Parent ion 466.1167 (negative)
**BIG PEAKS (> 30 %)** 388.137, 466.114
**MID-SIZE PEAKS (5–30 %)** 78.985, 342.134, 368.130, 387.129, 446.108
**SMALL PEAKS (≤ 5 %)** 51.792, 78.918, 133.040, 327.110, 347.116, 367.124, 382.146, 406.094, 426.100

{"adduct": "[M-H]-", "formula": "C20H20F3N5O3S", "smiles": "CN(c1cccc(CNc2nc(Nc3ccc(O)cc3)ncc2C(F)(F)F)c1)S(C)(=O)=O", "instrument": "Orbitrap ID-X", "collision_energy": "NCE 20%"}
